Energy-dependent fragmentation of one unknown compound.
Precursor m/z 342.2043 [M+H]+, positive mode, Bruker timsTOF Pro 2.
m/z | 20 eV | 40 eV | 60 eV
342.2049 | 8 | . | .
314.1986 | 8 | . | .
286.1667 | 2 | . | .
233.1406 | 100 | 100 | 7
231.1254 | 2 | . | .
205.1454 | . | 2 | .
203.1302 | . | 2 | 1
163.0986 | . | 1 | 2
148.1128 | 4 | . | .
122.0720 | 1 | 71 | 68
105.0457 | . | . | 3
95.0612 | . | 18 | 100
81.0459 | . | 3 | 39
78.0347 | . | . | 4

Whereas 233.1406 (C12H17N4O+) is the most intense fragment under gentle conditions, 95.0612 (C5H7N2+) prevails under harsh ones.
{"fragments": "233.1406 C12H17N4O+; 122.0720 C6H8N3+; 95.0612 C5H7N2+", "formula": "C17H23N7O", "smiles": "c1c(C2CC2)nnn1CC1CCCN1C(=O)c1cc(C)nc(NC)n1", "name": "4-[(2S)-2-[(4-cyclopropyl-1H-1,2,3-triazol-1-yl)methyl]pyrrolidine-1-carbonyl]-N,6-dimethylpyrimidin-2-amine"}
